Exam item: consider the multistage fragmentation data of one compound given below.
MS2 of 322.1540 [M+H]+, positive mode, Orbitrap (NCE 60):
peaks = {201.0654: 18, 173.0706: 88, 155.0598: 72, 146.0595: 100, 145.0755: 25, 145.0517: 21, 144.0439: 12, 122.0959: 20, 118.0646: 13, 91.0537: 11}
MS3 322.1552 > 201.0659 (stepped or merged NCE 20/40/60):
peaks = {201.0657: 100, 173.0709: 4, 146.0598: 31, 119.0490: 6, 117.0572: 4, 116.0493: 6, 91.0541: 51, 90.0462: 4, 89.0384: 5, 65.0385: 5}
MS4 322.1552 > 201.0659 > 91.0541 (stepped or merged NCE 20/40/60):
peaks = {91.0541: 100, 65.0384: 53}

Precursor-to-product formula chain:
C19H20N3O2+ -(C8H11N)-> C11H9N2O2+ -(C4H2N2O2)-> C7H7+
Q: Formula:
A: C19H19N3O2
Q: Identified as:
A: N-(2,4-dimethylphenyl)-2-(3-methyl-4-oxo-3,4-dihydrophthalazin-1-yl)acetamide
Q: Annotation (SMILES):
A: Cc1ccc(NC(=O)Cc2nn(C)c(=O)c3ccccc23)c(C)c1
